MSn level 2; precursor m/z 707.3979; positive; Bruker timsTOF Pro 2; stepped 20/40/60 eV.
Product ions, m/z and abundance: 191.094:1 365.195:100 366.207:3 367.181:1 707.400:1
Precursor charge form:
[2M+Na]+
Molecular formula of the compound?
C19H26N4O2
Give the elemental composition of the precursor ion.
C38H52N8NaO4+
Canonical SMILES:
c1c(C)ccc(N2CCCC2)c1C(=O)N1CCC2C(C1)NC(=O)N2C
